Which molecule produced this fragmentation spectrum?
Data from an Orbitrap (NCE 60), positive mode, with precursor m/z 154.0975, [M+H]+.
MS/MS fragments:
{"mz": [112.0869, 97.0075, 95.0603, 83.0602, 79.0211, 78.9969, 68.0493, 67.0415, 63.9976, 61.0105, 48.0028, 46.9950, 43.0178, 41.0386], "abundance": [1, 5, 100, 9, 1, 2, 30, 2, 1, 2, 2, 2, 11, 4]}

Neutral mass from [M+H]+: 154.0975 - 1.0073 = 153.0902 Da.
Restricting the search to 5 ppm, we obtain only C7H11N3O (deviation +0.1 ppm, RDBE 4).
Peak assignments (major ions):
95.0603 C5H7N2+, loss of C2H5NO
83.0602 C4H7N2+, loss of C3H5NO
68.0493 C4H6N+, loss of C3H6N2O
43.0178 C2H3O+, loss of C5H9N3
Interpreted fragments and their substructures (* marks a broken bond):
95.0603 *CCc1cnc[nH]1
83.0602 *Cc1cnc[nH]1
These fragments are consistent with N-Acetylhistamine, C7H11N3O (c1ncc(CCNC(C)=O)[nH]1).
